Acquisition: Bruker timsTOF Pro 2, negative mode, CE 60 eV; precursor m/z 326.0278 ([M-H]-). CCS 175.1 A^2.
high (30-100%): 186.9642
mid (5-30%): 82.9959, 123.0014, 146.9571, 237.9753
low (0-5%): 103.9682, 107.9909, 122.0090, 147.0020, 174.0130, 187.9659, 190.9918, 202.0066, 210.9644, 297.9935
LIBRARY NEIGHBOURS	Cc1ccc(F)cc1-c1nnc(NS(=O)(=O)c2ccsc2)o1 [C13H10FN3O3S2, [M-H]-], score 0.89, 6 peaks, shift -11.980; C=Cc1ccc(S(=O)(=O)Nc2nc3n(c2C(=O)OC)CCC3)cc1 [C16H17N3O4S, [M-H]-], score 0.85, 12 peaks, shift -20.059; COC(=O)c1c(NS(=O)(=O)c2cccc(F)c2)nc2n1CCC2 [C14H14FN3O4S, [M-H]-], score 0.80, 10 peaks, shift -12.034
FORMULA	C12H13N3O4S2
RDBE	8
SMILES	COC(=O)c1c(NS(=O)(=O)c2cccs2)nc2n1CCC2
